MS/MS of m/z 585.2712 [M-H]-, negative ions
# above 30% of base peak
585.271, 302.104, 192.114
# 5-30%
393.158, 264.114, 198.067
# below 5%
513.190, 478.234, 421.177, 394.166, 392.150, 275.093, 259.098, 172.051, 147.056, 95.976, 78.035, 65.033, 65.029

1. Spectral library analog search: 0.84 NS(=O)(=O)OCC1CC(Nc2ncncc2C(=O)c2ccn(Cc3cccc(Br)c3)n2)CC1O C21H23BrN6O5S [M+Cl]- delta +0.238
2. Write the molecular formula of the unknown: C34H34N8O2
3. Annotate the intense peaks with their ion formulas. 513.190 C30H23N7O2-; 394.166 C24H20N5O-; 302.104 C17H12N5O-; 275.093 C16H11N4O-; 264.114 C16H14N3O-; 192.114 C10H14N3O-
4. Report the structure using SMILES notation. Cc1ccc(NC(=O)c2ccc(CN(CCN(C)C)C(=O)c3cccnc3)cc2)cc1Nc1nccc(-c2cccnc2)n1
5. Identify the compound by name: PDGFRalpha kinase inhibitor 1
6. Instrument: Orbitrap ID-X
7. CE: stepped or merged NCE 20/45/60
